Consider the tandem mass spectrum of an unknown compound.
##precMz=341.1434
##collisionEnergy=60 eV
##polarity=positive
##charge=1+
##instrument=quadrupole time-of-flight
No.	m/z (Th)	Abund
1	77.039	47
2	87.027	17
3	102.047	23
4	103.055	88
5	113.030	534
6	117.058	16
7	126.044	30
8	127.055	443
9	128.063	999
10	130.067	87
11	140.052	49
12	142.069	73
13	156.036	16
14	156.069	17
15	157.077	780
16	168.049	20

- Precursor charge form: [M+H]+
- PRECURSOR_FORMULA: C18H21N4OS+
- Identify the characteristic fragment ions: 77.039 = phenyl
- Which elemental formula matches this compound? C18H20N4OS
- Structure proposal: CCCc1nc(C)c(C(=O)NCc2ccc(-c3ccn[nH]3)cc2)s1
